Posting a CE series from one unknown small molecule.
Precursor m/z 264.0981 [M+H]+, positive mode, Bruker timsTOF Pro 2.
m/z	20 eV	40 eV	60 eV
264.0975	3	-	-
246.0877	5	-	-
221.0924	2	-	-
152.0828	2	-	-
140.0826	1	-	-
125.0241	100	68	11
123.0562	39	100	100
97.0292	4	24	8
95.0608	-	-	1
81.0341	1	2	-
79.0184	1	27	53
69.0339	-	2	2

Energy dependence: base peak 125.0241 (C6H5O3+) at low CE -> 123.0562 (C6H7N2O+) at high CE.
Which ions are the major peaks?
125.0241 C6H5O3+, 123.0562 C6H7N2O+, 97.0292 C5H5O2+, 79.0184 C5H3O+
Give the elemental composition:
C12H13N3O4
Structure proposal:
Cc1cc(C(=O)NCc2ccc(C(=O)O)o2)nn1C
